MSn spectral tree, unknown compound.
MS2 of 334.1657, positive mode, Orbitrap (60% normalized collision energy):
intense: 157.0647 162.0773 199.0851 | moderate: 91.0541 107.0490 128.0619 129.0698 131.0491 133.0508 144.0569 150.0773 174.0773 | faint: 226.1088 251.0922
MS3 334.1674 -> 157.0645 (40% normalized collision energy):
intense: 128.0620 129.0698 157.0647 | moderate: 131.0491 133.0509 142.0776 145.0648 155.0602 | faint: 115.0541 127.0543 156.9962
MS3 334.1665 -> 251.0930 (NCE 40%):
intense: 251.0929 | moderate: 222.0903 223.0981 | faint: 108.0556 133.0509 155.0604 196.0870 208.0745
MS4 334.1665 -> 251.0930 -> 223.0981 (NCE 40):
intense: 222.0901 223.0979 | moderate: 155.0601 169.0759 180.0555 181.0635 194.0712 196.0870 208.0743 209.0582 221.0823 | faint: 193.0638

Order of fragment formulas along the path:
C19H20N5O+ -(C8H11N5)-> C11H9O+
C19H20N5O+ -(C5H9N)-> C14H11N4O+ -(CO)-> C13H11N4+
Fragmented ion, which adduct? [M+H]+
Assigned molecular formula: C19H19N5O
Translate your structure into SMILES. C1=CC2(CCCN(c3ncnc4c3cnn4C)C2)Oc2ccccc21
So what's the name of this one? 1'-{1-methyl-1H-pyrazolo[3,4-d]pyrimidin-4-yl}spiro[chromene-2,3'-piperidine]
